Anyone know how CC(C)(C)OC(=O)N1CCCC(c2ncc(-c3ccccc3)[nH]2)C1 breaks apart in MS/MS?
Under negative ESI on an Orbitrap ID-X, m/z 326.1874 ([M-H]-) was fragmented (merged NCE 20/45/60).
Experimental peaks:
mass/charge = 156.069,157.076,224.119,226.135,326.187
RA = 54,103,29,1000,639
assignment = C10H8N2-,C10H9N2-,C14H14N3-,C14H16N3-,C19H24N3O2-
